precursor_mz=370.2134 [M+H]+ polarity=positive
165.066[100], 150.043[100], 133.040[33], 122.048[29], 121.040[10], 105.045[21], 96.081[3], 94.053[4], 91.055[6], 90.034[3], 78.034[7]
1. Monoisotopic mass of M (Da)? 369.2052
2. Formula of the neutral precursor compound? C21H27N3O3
3. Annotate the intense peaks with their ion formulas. 165.066 C8H9N2O2+, 150.043 C7H6N2O2+, 133.040 C7H5N2O+
4. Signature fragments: 91.055 = benzyl/tropylium
5. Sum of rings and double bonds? 10
6. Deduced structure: COc1ccc(NC(=O)N2CCCC(CO)(Cc3ccccc3)C2)c(C)n1
7. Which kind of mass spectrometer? Bruker timsTOF Pro 2
8. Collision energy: 60 eV
9. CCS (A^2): 190.5
